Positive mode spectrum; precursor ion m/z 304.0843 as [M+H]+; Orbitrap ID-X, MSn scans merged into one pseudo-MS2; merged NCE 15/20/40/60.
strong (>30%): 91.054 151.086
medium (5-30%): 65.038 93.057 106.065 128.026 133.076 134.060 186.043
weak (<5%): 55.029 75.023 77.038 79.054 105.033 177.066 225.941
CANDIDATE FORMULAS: C10H15Cl2N7 (+1.4 ppm), C15H14ClN3O2 (-1.4 ppm), C11H12F3N5S (+1.6 ppm), C10H17ClF3N3S (-4.5 ppm); 21 CHNOPSFCl formulas within 5 ppm
FORMULA: C15H14ClN3O2
PRECURSOR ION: C15H15ClN3O2+
SMILES: c1ccc(CC(=O)NNC(=O)Nc2cccc(Cl)c2)cc1
